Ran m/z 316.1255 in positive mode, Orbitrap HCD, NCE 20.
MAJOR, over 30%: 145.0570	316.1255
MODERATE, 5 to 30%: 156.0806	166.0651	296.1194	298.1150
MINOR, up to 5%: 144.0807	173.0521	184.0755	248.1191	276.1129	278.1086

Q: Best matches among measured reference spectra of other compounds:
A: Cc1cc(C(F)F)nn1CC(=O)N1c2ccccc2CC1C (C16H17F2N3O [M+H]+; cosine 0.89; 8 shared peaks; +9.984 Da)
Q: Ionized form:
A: [M+H]+
Q: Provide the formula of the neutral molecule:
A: C17H15F2N3O
Q: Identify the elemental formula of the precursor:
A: C17H16F2N3O+
Q: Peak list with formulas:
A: 298.1150 C17H14F2N3+; 166.0651 C12H8N+; 145.0570 C6H7F2N2+
Q: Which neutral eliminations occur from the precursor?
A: H2O (water) to 298.1150
Q: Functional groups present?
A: amide; benzene ring; pyrazole
Q: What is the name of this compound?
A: 2-[3-(difluoromethyl)-5-methyl-1H-pyrazol-1-yl]-N-(1-naphthyl)acetamide
Q: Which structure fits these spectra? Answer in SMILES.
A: Cc1cc(C(F)F)nn1CC(=O)Nc1cccc2ccccc12
